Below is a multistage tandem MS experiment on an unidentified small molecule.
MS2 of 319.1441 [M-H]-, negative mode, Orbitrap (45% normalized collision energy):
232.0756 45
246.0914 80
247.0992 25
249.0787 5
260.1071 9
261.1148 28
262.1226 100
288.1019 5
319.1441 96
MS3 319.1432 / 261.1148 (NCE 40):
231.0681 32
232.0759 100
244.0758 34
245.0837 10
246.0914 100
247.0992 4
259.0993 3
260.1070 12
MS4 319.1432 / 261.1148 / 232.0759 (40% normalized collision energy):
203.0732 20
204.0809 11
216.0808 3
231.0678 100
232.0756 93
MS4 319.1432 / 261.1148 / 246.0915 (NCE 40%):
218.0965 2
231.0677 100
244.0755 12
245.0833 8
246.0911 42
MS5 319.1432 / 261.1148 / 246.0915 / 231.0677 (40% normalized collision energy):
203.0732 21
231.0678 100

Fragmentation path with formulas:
C20H19N2O2-, minus C2H4NO gives C18H15NO-, minus C2H5 gives C16H10NO-
C20H19N2O2-, minus C2H4NO gives C18H15NO-, minus CH3 gives C17H12NO-, minus CH3 gives C16H9NO-
FORMULA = C20H20N2O2
SMILES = COc1cccc(-c2[nH]c3ccccc3c2C2CCC(=O)N2C)c1
